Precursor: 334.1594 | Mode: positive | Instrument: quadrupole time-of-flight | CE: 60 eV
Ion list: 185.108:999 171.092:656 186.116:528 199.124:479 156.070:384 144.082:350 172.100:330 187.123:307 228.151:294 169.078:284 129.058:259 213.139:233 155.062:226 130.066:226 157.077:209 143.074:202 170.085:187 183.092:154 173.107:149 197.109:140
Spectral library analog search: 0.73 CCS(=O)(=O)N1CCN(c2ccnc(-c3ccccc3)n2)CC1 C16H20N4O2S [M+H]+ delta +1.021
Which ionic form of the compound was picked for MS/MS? [M+H]+
So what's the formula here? C17H23N3O2S
Formula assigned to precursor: C17H24N3O2S+
Compound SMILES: CC(CS(C)=O)N(C)C(=O)c1cc(N(C)C)c2ccccc2n1
